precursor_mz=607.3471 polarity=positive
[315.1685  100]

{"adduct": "[2M+Na]+", "formula": "C16H24N2O3", "precursor_ion": "C32H48N4NaO6+", "fragments": "315.1685 C16H24N2NaO3+", "instrument": "Bruker timsTOF Pro 2", "collision_energy": "20 eV", "ccs": "244.7"}
